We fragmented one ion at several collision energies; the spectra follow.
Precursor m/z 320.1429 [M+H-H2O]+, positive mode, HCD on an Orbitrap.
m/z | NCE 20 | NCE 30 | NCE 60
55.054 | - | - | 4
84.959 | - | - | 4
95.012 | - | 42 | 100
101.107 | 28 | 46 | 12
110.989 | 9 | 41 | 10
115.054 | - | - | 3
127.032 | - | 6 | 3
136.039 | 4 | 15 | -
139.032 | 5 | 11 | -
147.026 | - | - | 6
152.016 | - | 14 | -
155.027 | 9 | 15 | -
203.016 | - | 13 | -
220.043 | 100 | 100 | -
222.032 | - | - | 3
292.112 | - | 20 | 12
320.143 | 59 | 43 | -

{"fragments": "292.112 C14H18N3O2S+; 220.043 C11H10NO2S+; 155.027 C6H7N2OS+; 152.016 C7H6NOS+; 139.032 C6H7N2S+; 110.989 C5H3OS+; 101.107 C5H13N2+", "formula": "C16H23N3O3S", "smiles": "CCN1CCN(S(=O)(=O)c2ccc(N3CCCC3=O)cc2)CC1"}
